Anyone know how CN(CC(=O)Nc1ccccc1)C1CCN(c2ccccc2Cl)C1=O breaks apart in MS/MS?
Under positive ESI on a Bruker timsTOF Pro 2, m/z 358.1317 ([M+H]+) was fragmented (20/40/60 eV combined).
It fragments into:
Tall (over 30%):
237.0802 [C12H14ClN2O+]
Medium (5 to 30%):
72.0810 [C4H10N+], 138.0112 [C7H5ClN+], 209.0850 [C11H14ClN2+]
Short (up to 5%):
130.0655 [C9H8N+], 140.0266 [C7H7ClN+], 166.0426 [C9H9ClN+], 191.1190, 194.0375 [C10H9ClNO+], 358.1328 [C19H21ClN3O2+]
Collision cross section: 185.1
